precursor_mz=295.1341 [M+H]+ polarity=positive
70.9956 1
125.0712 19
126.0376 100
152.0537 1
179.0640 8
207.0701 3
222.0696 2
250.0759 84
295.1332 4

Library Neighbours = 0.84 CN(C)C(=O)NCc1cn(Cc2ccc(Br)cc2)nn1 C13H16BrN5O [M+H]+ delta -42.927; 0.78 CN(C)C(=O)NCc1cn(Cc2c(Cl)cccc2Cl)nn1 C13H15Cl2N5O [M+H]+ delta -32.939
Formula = C12H18N6OS
Neutral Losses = C2H7N (dimethylamine or ethylamine) to 250.0759
Smiles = CCc1nc(Cn2cc(CNC(=O)N(C)C)nn2)cs1
Instrument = Bruker timsTOF Pro 2
Collision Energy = 20 eV
Ccs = 172.2
